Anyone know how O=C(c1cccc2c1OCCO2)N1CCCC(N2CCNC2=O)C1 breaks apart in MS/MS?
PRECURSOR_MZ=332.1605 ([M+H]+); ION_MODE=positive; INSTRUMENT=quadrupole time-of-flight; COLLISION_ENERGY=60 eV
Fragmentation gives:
77.039	22
79.018	5
79.054	16
91.019	4
93.034	4
107.014	100
107.050	22
119.013	4
121.029	8
135.045	15
137.024	11
163.040	100
